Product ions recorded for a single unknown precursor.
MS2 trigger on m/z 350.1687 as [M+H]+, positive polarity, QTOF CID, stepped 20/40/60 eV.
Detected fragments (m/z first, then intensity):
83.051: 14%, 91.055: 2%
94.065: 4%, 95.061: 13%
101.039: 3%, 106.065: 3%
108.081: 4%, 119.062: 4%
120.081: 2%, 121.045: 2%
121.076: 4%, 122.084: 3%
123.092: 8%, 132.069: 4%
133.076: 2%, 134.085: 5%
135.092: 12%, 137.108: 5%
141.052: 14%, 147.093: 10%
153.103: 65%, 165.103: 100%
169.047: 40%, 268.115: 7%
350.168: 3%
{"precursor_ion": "C18H22F2N3O2+", "fragments": "169.047 C9H7F2O+; 141.052 C8H7F2+; 123.092 C7H11N2+", "formula": "C18H21F2N3O2", "groups": "amide, benzene ring, pyrazole", "smiles": "Cn1cc(C2OCCC2CNC(=O)c2ccc(C(C)(F)F)cc2)cn1"}
